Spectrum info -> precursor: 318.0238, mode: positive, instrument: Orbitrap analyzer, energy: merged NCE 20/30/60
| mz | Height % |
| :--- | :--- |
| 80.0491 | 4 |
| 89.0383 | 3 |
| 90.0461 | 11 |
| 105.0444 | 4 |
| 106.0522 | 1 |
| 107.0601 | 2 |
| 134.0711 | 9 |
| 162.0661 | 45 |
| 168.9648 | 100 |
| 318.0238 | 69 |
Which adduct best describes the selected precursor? [M+H]+
Elemental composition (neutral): C14H12BrN3O
Write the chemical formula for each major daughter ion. 168.9648 C7H6Br+; 162.0661 C8H8N3O+; 134.0711 C7H8N3+; 105.0444 C6H5N2+; 90.0461 C7H6+
Propose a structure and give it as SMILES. Brc1ccc(CNc2cc(-c3ccco3)[nH]n2)cc1
